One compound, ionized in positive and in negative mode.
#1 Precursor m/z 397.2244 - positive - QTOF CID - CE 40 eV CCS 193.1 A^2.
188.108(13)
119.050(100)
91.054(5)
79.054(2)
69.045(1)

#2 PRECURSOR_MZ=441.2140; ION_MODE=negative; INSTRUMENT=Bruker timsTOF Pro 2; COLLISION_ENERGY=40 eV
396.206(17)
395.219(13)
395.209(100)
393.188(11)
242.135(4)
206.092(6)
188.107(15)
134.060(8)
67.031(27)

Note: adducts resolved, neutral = 396.2171 from 397.2244 as [M+H]+; 396.2158 from 441.2140 as [M+HCOO]-.
1. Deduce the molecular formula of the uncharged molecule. C22H28N4O3
2. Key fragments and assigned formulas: from the [M+HCOO]- precursor, 395.209 C22H27N4O3-, 206.092 C10H12N3O2-, 188.107 C12H14NO-, 134.060 C8H8NO-, 67.031 C3H3N2-
3. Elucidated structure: Cc1cccc(C(=O)N2CCCC2C(=O)NC2CC(Cn3cccn3)CC2O)c1
